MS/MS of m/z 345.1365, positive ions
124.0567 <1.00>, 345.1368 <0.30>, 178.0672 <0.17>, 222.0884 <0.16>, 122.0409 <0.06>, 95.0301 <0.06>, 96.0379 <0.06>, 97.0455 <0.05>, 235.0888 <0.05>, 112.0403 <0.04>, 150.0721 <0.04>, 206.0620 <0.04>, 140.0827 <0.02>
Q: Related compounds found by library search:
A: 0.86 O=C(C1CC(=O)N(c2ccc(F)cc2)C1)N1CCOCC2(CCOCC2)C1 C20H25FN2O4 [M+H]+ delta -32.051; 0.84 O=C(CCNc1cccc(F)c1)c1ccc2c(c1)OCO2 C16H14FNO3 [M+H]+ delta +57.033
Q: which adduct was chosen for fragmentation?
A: [M+H]+
Q: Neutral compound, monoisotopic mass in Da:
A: 344.1285
Q: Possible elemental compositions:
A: C11H23Cl2FN6O (-0.6 ppm), C17H17FN4O3 (+2.2 ppm), C13H13FN10O (+10.0 ppm); 71 CHNOPSFCl formulas within 10 ppm
Q: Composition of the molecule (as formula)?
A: C17H17FN4O3
Q: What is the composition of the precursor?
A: C17H18FN4O3+
Q: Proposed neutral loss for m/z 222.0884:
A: C7H6FN
Q: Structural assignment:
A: O=C(NCc1nc(C2CC2)no1)C1CC(=O)N(c2ccc(F)cc2)C1
Q: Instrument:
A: Bruker timsTOF Pro 2
Q: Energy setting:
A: 20/40/60 eV combined
Q: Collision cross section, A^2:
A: 178.7
